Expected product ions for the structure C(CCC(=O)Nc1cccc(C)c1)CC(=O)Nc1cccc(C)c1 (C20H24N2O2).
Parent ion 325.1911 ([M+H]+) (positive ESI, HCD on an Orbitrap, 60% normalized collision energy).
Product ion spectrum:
Mass & I [%] & Annotation \\
55.0541 & 27 & C4H7+ \\
57.0698 & 2 & C4H9+ \\
83.0490 & 31 & C5H7O+ \\
91.0541 & 9 & C7H7+ \\
93.0571 & 5 & C6H7N+ \\
106.0649 & 39 & C7H8N+ \\
108.0806 & 88 & C7H10N+ \\
109.0646 & 14 &  \\
111.0439 & 11 & C6H7O2+ \\
118.0648 & 2 & C8H8N+ \\
119.0602 & 6 &  \\
133.0646 & 3 & C9H9O+ \\
134.0598 & 100 & C8H8NO+ \\
144.0806 & 6 & C10H10N+ \\
157.0882 & 2 & C11H11N+ \\
172.1120 & 26 & C12H14N+ \\
190.1224 & 33 & C12H16NO+ \\
